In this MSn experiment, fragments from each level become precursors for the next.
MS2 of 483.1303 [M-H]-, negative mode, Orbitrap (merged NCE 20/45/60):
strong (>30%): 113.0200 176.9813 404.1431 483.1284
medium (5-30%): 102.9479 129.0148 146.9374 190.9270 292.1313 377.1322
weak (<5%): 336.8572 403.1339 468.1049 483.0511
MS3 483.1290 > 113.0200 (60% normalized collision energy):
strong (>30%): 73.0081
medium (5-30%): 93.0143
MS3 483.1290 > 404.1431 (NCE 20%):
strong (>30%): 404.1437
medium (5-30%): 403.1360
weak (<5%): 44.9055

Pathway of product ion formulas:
C24H21F2N4O3S- -(C18H18N4O3S)-> C6H3F2-
{"formula": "C24H22F2N4O3S", "name": "4-[5-(3,5-DIFLUOROBENZENESULFONAMIDO)-1-METHYL-1H-1,3-BENZODIAZOL-2-YL]-N-(PROPAN-2-YL)BENZAMIDE", "smiles": "C(C)(C)NC(=O)c1ccc(-c2nc3cc(NS(=O)(=O)c4cc(F)cc(F)c4)ccc3n2C)cc1"}
